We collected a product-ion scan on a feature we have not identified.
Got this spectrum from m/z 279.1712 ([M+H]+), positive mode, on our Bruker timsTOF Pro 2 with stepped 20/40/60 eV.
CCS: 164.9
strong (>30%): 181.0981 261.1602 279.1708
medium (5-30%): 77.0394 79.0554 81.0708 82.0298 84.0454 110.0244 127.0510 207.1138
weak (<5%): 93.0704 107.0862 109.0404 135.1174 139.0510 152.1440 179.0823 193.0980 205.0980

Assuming [M+H]+, what neutral mass results? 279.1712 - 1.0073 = 278.1639 Da.
Candidates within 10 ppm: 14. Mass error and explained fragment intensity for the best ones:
C8H22N8OS +0.7 ppm, 78%
C15H22N2O3 +3.2 ppm, 96%
C10H23ClN6O +6.2 ppm, 82%
C8H19FN8O2 +8.7 ppm, 86%
Checked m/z 152.1440 again - fits C10H18N+ under C15H22N2O3, nothing fits under C8H19FN8O2.
C15H22N2O3 was retained as the molecular formula: +3.2 ppm, RDBE 6, best fragment agreement.
Top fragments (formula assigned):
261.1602 C15H21N2O2+, loss of water (H2O)
181.0981 C9H13N2O2+, loss of C6H10O
127.0510 C5H7N2O2+, loss of C10H16O
110.0244 C5H4NO2+, loss of C10H19NO
82.0298 C4H4NO+, loss of C11H19NO2
81.0708 C6H9+, loss of C9H14N2O3
79.0554 C6H7+, loss of C9H16N2O3
So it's Cc1cc(C(=O)N2CC(C)(C)OC3(CCCC3)C2)on1, which fits C15H22N2O3.
